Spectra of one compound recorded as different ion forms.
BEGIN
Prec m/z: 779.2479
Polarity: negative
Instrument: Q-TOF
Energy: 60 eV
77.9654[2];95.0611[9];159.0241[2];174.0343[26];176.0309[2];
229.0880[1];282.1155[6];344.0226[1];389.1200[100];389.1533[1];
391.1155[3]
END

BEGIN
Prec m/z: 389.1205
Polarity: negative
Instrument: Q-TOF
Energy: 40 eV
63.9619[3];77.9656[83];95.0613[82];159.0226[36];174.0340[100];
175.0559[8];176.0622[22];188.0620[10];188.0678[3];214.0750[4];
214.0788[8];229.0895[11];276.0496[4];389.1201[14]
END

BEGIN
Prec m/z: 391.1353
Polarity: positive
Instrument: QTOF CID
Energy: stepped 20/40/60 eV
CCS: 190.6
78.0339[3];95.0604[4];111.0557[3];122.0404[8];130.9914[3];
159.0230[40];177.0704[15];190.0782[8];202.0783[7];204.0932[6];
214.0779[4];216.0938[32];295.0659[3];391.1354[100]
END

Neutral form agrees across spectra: 390.1276 from 779.2479 as [2M-H]-; 390.1278 from 389.1205 as [M-H]-; 390.1280 from 391.1353 as [M+H]+.
Question: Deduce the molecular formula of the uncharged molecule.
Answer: C17H19FN6O2S
Question: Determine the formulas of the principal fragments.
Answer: from the [2M-H]- precursor, 389.1200 C17H18FN6O2S-; 174.0343 C5H8N3O2S-; 95.0611 C5H7N2-
Question: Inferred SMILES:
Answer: CCn1cc(S(=O)(=O)NC2CCc3nnc(-c4ccc(F)cc4)n3C2)cn1
